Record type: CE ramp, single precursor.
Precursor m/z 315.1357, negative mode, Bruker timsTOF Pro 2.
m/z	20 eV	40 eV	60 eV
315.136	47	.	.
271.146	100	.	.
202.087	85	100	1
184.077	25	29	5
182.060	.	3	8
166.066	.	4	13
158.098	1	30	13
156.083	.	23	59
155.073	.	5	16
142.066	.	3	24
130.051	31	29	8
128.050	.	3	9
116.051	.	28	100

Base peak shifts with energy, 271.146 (C16H19N2O2-) first, then 116.051 (C8H6N-) at the top of the ramp.
1. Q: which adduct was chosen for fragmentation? [M-H]-
2. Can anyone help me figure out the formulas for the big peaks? 271.146 C16H19N2O2-, 184.077 C12H10NO-, 166.066 C12H8N-, 158.098 C11H12N-, 156.083 C11H10N-, 155.073 C8H11O3-, 142.066 C10H8N-, 130.051 C5H8NO3-
3. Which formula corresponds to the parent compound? C17H20N2O4
4. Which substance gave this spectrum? 4-[4-(1H-indol-3-yl)butanoyl]morpholine-3-carboxylic acid
5. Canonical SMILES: O=C(O)C1COCCN1C(=O)CCCc1c[nH]c2ccccc12
